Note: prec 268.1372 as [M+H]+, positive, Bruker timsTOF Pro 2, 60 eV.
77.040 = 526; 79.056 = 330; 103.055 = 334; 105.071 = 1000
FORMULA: C14H21NO2S
SMILES: CCN(Cc1ccccc1C)C1CCS(=O)(=O)C1
